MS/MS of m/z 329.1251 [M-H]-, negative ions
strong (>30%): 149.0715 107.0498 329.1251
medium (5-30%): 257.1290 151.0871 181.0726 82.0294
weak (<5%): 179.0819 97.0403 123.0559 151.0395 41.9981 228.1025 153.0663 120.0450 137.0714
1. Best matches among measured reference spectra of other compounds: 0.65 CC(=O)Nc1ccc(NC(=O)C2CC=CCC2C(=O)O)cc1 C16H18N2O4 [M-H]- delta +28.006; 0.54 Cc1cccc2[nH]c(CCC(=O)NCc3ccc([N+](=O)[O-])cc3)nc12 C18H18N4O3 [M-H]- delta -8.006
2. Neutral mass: 330.1328
3. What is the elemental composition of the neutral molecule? C16H18N4O4
4. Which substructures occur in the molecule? carboxylic acid, amide, benzene ring, pyrrolidine
5. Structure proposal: c1(COC2CCN(C(=O)c3cn(CC(=O)O)nn3)C2)ccccc1
6. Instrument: Orbitrap ID-X
7. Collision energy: NCE 15
